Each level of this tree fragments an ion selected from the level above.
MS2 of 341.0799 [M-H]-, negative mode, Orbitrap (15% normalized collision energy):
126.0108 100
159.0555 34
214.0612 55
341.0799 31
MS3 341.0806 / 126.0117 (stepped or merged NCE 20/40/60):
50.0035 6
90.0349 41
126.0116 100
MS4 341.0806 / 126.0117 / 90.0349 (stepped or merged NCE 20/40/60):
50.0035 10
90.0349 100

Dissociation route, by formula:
C17H14ClN4O2-, minus C11H9N3O2 gives C6H5ClN-, minus ClH gives C6H4N-
Proposed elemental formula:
C17H15ClN4O2
Identify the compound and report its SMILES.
Cn1nc(CNC(=O)Nc2ccccc2Cl)c2ccccc2c1=O
